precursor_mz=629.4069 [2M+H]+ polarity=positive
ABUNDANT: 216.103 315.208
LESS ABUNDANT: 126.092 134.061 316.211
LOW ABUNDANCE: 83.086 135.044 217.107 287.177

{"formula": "C19H26N2O2", "smiles": "O=C(Nc1ccc(C(=O)N2CCCC(C)C2)cc1C)C1CCC1", "instrument": "Bruker timsTOF Pro 2", "collision_energy": "60 eV", "ccs": "253.7"}
